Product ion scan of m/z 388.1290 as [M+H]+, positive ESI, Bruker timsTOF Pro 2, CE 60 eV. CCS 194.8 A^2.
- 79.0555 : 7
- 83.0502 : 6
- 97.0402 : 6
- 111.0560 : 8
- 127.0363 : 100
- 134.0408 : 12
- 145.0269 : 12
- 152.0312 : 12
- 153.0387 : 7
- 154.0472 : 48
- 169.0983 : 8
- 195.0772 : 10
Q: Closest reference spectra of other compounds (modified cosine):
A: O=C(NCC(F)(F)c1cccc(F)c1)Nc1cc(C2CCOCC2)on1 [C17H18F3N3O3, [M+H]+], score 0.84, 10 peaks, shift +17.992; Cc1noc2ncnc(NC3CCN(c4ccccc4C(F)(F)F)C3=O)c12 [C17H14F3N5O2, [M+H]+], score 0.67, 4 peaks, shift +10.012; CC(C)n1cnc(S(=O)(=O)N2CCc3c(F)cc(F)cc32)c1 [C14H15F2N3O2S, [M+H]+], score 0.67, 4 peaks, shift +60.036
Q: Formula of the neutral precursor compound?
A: C17H17F4N3O3
Q: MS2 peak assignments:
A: 195.0772 C9H11N2O3+, 153.0387 C8H5F2N+, 152.0312 C8H4F2N+, 97.0402 C4H5N2O+, 83.0502 C5H7O+
Q: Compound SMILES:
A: O=C(NCC(F)(F)c1cc(F)cc(F)c1)Nc1cc(C2CCOCC2)on1
Q: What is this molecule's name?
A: 1-[2-(3,5-difluorophenyl)-2,2-difluoroethyl]-3-[5-(oxan-4-yl)-1,2-oxazol-3-yl]urea
